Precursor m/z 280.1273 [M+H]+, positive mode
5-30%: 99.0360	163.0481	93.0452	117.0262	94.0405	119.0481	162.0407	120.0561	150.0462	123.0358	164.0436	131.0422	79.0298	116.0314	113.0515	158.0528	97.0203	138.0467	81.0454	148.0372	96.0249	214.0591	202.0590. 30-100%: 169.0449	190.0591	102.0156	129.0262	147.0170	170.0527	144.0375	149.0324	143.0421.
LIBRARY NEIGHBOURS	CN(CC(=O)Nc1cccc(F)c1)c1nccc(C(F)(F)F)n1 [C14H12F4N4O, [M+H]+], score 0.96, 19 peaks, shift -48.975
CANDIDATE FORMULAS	C11H16F3N3O2 (+2.0 ppm), C16H19ClFN (+3.6 ppm), C6H17ClF3N7 (+5.1 ppm), C13H23ClFNS (-8.4 ppm); 15 CHNOPSFCl formulas within 10 ppm
FORMULA	C11H16F3N3O2
SMILES	CN(CC(C)(CO)CO)c1nccc(C(F)(F)F)n1
NAME	2-methyl-2-({methyl[4-(trifluoromethyl)pyrimidin-2-yl]amino}methyl)propane-1,3-diol
INSTRUMENT	Bruker timsTOF Pro 2
COLLISION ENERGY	60 eV
CCS	157.4
